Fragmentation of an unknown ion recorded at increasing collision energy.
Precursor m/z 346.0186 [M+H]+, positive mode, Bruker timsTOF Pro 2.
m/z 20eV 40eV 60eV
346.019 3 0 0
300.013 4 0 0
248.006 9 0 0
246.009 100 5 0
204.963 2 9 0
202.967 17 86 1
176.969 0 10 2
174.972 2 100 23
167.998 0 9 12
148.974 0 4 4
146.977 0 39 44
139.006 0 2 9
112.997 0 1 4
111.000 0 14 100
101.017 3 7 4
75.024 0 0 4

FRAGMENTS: 174.972 C7H5Cl2O+; 146.977 C6H5Cl2+; 111.000 C6H4Cl+
FORMULA: C13H13Cl2N3O2S
SMILES: Cc1nnc(CN(C)C(C(=O)O)c2ccc(Cl)c(Cl)c2)s1
